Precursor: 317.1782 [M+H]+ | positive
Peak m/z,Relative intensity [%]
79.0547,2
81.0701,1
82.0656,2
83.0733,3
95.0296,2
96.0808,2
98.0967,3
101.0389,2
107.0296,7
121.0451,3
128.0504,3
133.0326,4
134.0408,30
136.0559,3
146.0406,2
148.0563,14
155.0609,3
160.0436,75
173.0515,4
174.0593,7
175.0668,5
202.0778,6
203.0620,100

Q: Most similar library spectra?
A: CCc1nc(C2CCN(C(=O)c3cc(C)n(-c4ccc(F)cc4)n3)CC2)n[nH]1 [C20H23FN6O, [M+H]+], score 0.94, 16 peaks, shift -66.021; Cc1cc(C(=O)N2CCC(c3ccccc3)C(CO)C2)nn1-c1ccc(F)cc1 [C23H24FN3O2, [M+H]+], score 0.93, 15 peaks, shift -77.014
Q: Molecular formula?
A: C17H21FN4O
Q: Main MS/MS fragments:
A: 203.0620 C11H8FN2O+; 202.0778 C11H9FN3+; 175.0668 C10H8FN2+; 174.0593 C10H7FN2+; 173.0515 C10H6FN2+; 160.0436 C9H5FN2+; 155.0609 C10H7N2+; 98.0967 C6H12N+
Q: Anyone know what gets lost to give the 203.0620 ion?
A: C6H14N2
Q: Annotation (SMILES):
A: Cc1cc(C(=O)NC2CCNC2(C)C)nn1-c1ccc(F)cc1
Q: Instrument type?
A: Bruker timsTOF Pro 2
Q: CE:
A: 60 eV
Q: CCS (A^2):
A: 182.6
